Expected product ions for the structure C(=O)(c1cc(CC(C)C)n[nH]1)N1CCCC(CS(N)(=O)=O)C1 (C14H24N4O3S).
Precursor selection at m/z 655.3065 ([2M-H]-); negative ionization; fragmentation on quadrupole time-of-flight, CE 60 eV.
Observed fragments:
mz 79.9813; rel_int 23; ann H2NO2S-
mz 123.0947; rel_int 4
mz 240.1158; rel_int 5
mz 246.1615; rel_int 80; ann C14H20N3O-
mz 327.1492; rel_int 100; ann C14H23N4O3S-
Ion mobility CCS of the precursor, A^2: 251.1
